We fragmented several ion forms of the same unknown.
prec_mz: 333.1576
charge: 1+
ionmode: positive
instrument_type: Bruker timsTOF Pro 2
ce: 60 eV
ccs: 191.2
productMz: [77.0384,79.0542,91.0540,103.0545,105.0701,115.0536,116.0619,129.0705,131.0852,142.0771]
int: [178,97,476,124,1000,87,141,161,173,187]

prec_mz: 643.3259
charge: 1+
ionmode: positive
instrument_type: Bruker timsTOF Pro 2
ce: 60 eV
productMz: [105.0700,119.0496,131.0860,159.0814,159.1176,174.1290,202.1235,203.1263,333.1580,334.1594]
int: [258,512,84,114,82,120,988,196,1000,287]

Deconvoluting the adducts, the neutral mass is 310.1684 from 333.1576 as [M+Na]+; 310.1683 from 643.3259 as [2M+Na]+.
FORMULA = C19H22N2O2
FRAGMENTS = from the [M+Na]+ precursor, 142.0771 C11H10+, 131.0852 C10H11+, 105.0701 C8H9+, 91.0540 C7H7+, 77.0384 C6H5+
NAME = 1-(5-cyclopropyl-1,2-oxazole-3-carbonyl)-2-(4-methylphenyl)piperidine
SMILES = O=C(c1cc(C2CC2)on1)N1CCCCC1c1ccc(C)cc1
